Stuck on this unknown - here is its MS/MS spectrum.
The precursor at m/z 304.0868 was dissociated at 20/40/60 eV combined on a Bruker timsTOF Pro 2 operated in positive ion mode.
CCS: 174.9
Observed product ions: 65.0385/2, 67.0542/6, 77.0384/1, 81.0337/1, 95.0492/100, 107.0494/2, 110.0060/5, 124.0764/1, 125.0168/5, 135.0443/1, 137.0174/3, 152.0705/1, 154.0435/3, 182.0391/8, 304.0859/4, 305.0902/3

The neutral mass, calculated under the [M+H]+ assumption, is 304.0868 - 1.0073 = 303.0795 Da.
Mass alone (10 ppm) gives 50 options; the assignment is C13H13N5O2S, error +1.7 ppm, RDBE 10.
Proposed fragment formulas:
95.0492 C6H7O+, loss of C7H7N5OS
67.0542 C5H7+, loss of C8H7N5O2S
Substructure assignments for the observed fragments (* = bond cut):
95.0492 *C(C)c1ccco1
The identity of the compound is CC(NC(=O)Cn1nnc(-c2cccs2)n1)c1ccco1, formula C13H13N5O2S.
